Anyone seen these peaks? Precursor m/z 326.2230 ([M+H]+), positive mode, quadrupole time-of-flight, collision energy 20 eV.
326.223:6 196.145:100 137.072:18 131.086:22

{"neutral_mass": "325.2154", "formula": "C20H27N3O", "precursor_ion": "C20H28N3O+", "fragments": "196.145 C10H18N3O+; 137.072 C7H9N2O+; 131.086 C10H11+", "groups": "amide; benzene ring; pyrazole", "smiles": "C1CC(N(CCC)C(=O)c2cc(CCC)n[nH]2)Cc2ccccc21", "name": "N,3-dipropyl-N-(1,2,3,4-tetrahydronaphthalen-2-yl)-1H-pyrazole-5-carboxamide"}
